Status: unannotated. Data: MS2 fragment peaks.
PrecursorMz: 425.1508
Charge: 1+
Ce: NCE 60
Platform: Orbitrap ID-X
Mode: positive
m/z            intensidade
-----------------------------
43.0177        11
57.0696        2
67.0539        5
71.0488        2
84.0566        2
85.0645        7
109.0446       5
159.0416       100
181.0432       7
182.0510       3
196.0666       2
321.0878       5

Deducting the [M+H]+ adduct from the precursor gives 425.1508 - 1.0073 = 424.1435 Da.
Elemental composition C21H23F3N2O2S (+0.7 ppm, RDBE 10), picked from 108 formulas within 5 ppm.
Key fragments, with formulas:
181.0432 C8H9N2OS+, loss of C13H15F3O
159.0416 C8H6F3+, loss of C13H18N2O2S
85.0645 C5H9O+, loss of C16H15F3N2OS
67.0539 C5H7+, loss of C16H17F3N2O2S
43.0177 C2H3O+, loss of C19H21F3N2OS
Structural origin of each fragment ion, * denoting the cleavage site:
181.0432 *Sc1nc(=O)n(*)c2c1CCCC2
159.0416 *Cc1ccc(C(F)(F)F)cc1
85.0645 *CC1CCCO1
Everything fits O=c1nc(SCc2ccc(C(F)(F)F)cc2)c2c(n1CC1CCCO1)CCCC2, a C21H23F3N2O2S molecule.
